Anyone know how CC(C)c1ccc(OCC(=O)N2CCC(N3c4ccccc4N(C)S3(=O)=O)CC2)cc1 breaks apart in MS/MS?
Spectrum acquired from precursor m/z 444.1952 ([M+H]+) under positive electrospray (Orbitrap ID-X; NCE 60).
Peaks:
67.054 / 12 [C5H7+]; 82.065 / 18 [C5H8N+];
84.081 / 28 [C5H10N+]; 93.070 / 10 [C7H9+];
95.073 / 14 [C6H9N+]; 107.049 / 25 [C7H7O+];
119.060 / 67 [C7H7N2+]; 120.068 / 38 [C7H8N2+];
133.076 / 41 [C8H9N2+]; 147.092 / 17 [C9H11N2+];
149.096 / 36 [C10H13O+]; 156.081 / 21 [C11H10N+];
159.092 / 100 [C10H11N2+]; 170.097 / 11 [C12H12N+];
172.100 / 21 [C11H12N2+]; 187.123 / 25 [C12H15N2+]
